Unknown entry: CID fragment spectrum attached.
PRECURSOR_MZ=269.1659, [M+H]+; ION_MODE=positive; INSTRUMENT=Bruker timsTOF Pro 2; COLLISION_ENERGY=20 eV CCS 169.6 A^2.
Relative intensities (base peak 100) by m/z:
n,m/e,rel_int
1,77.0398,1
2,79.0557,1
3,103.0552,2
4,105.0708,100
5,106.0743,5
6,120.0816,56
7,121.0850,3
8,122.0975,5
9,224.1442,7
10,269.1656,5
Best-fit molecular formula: C17H20N2O. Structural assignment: Cc1ccc(CNC(=O)C(N)Cc2ccccc2)cc1.
